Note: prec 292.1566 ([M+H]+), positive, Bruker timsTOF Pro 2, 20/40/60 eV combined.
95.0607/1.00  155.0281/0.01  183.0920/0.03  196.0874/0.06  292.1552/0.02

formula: C17H17N5
fragments: 196.0874 C12H10N3+; 95.0607 C5H7N2+
groups: nitrile, benzene ring, pyridine, pyrazole
name: 4-{ethyl[(1-methyl-1H-pyrazol-4-yl)methyl]amino}quinoline-3-carbonitrile
smiles: CCN(Cc1cnn(C)c1)c1c(C#N)cnc2ccccc12
